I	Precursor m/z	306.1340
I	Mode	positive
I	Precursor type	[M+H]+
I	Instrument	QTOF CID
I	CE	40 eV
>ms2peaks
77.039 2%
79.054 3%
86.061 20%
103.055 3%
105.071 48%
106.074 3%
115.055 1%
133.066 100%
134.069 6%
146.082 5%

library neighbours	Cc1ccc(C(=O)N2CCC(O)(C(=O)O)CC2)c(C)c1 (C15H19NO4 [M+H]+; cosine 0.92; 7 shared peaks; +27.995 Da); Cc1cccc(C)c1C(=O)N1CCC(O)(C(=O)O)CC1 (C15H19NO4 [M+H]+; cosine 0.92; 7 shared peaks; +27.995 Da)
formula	C16H19NO5
precursor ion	C16H20NO5+
groups	carboxylic acid, amide, benzene ring, morpholine
smiles	O=C(O)CC1COCCN1C(=O)C1CCOc2ccccc21
